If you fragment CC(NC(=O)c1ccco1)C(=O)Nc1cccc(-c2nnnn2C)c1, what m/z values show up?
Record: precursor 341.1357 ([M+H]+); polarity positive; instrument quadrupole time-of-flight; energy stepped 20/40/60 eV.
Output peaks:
(95.0132 100%) (118.0537 2%) (119.0607 5%) (133.0764 12%) (138.0555 57%) (166.0503 15%) (176.0936 24%)
CCS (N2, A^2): 176.9
